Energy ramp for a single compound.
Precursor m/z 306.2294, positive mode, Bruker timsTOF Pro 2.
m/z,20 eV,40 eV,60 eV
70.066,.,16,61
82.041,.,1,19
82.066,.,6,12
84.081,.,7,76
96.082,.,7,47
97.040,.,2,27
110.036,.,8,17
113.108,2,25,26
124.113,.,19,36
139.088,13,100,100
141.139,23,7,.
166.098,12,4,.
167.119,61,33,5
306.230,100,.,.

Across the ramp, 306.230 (C16H28N5O+) is the base peak at the low end and 139.088 (C7H11N2O+) at the high end.
Adduct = [M+H]+
Fragments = 167.119 C9H15N2O+; 166.098 C8H12N3O+; 141.139 C8H17N2+; 139.088 C7H11N2O+; 124.113 C8H14N+; 113.108 C6H13N2+; 110.036 C4H4N3O+; 97.040 C4H5N2O+
Formula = C16H27N5O
Name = N-[1-(2-methylpropyl)-1H-pyrazol-4-yl]-[1,3'-bipyrrolidine]-1'-carboxamide
Smiles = C(C(C)C)n1cc(NC(=O)N2CCC(N3CCCC3)C2)cn1
